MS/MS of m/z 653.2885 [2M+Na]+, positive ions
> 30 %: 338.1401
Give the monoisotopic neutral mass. 315.1504. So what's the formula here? C15H25NO4S. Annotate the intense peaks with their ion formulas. 338.1401 C15H25NNaO4S+. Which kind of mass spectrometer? Bruker timsTOF Pro 2. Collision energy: stepped 20/40/60 eV. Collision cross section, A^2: 259.4.
